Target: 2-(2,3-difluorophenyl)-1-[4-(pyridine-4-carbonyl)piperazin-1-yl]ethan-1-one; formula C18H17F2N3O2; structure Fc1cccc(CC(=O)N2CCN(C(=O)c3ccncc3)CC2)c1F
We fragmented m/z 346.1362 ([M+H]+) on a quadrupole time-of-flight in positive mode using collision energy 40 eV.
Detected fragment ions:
346.1372 100
224.0886 26
192.1140 33
149.0715 70
127.0359 34
121.0768 30
106.0293 25
80.0502 42
Ion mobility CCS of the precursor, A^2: 177.3
